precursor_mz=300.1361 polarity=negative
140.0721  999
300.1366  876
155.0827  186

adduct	[M-H]-
formula	C16H19N3O3
precursor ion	C16H18N3O3-
groups	carboxylic acid, tertiary amine, benzene ring, piperidine
smiles	Cc1ccc(-c2noc(CN3CCCC(C(=O)O)C3)n2)cc1
instrument	Bruker timsTOF Pro 2
collision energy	20 eV
ccs	187.6
